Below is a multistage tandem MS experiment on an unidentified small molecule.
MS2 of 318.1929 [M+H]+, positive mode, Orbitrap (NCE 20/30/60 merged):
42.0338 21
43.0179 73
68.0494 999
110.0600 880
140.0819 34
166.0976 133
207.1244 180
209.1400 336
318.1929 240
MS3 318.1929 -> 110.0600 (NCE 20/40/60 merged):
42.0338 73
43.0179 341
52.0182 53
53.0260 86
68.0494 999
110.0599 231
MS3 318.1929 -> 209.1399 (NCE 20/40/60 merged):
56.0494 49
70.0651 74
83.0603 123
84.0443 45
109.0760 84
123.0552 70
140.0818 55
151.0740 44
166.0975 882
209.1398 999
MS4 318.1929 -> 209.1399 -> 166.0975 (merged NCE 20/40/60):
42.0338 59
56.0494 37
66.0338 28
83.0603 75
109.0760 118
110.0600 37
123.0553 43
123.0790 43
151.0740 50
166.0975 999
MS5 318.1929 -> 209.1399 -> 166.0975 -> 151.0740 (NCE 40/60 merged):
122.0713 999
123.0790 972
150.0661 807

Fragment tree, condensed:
C16H24N5O2+ -(C10H16N4O)-> C6H8NO+
C16H24N5O2+ -(C6H7NO)-> C10H17N4O+ -(C2H5N)-> C8H12N3O+ -(CH3)-> C7H9N3O+
So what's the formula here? C16H23N5O2
What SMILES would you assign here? COc1cc(C)nc(N2CCN(Cc3c(C)noc3C)CC2)n1
